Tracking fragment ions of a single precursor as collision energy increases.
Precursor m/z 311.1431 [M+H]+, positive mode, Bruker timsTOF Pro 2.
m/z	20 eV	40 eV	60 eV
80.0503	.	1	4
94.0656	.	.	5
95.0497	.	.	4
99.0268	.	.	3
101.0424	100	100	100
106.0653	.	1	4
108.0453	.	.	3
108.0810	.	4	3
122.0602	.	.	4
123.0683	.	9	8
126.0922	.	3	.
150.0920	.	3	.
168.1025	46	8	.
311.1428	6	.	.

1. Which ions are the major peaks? 168.1025 C9H14NO2+; 101.0424 C5H9S+
2. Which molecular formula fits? C15H22N2O3S
3. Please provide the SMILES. Cc1ccc(C2CN(C(=O)NC3CCCSC3)CCO2)o1
4. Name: 2-(5-methylfuran-2-yl)-N-(thian-3-yl)morpholine-4-carboxamide
